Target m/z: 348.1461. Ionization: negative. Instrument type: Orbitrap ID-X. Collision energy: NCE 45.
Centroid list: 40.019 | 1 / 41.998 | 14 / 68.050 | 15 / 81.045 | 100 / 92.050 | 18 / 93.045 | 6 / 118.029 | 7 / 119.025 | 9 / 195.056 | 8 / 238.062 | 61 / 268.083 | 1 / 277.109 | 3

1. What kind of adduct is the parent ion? [M-H]-
2. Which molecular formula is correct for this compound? C19H19N5O2
3. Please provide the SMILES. CCn1nc(C)cc1C(=O)Nc1cccc(C(=O)Nc2ccccn2)c1
